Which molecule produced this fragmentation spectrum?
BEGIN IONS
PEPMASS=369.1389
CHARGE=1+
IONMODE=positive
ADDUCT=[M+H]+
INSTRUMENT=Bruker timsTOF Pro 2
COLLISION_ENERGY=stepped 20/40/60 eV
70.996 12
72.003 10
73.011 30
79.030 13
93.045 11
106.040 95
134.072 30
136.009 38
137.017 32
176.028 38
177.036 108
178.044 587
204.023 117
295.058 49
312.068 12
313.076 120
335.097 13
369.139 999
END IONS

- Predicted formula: C19H20N4O2S
- SMILES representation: Cc1nc(-c2ncccn2)sc1C(=O)Nc1cc(C(C)(C)C)ccc1O
